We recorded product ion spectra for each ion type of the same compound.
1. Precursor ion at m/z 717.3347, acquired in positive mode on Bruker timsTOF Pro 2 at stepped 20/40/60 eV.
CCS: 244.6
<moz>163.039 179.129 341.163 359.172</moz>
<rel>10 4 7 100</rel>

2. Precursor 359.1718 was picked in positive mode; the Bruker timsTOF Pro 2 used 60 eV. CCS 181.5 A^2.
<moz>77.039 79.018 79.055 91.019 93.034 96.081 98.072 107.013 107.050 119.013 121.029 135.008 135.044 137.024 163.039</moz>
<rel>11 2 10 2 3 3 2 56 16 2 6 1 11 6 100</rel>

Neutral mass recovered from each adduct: 358.1637 from 717.3347 as [2M+H]+; 358.1645 from 359.1718 as [M+H]+.
Q: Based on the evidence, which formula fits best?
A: C18H22N4O4
Q: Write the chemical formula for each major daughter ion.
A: from the [M+H]+ precursor, 163.039 C9H7O3+, 135.044 C8H7O2+, 107.050 C7H7O+, 107.013 C6H3O2+, 77.039 C6H5+
Q: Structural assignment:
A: Cn1cnnc1CC1(O)CCCN(C(=O)c2cccc3c2OCCO3)C1
